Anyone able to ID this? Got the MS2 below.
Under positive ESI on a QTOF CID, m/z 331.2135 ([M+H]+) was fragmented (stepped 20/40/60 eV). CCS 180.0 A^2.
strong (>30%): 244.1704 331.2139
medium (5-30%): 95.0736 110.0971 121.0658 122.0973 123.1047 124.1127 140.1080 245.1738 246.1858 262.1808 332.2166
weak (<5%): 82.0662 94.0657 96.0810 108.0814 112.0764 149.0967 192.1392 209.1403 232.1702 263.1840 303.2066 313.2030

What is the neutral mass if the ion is [M+H]+? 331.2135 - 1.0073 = 330.2062 Da.
The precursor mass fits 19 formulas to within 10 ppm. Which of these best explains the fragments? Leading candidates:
C15H27FN4O3 -1.5 ppm, 85%
C18H26N4O2 +2.0 ppm, 86%
C11H23FN10O +6.6 ppm, 86%
Coverage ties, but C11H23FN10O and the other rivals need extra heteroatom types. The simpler C18H26N4O2 is right (+2.0 ppm; RDBE 8).
The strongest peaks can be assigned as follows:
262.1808 C16H24NO2+, loss of C2H3N3
246.1858 C16H24NO+, loss of C2H3N3O
244.1704 C16H22NO+, loss of C2H5N3O
140.1080 C8H14NO+, loss of C10H13N3O
124.1127 C8H14N+, loss of C10H13N3O2
123.1047 C8H13N+, loss of C10H14N3O2
122.0973 C8H12N+, loss of C10H15N3O2
110.0971 C7H12N+, loss of C11H15N3O2
95.0736 C6H9N+, loss of C12H18N3O2
The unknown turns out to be 1-[2-(3-ethylphenoxy)ethyl]-3-[(1H-1,2,3-triazol-1-yl)methyl]piperidin-3-ol; its formula is C18H26N4O2 and its SMILES is CCc1cccc(OCCN2CCCC(O)(Cn3ccnn3)C2)c1.
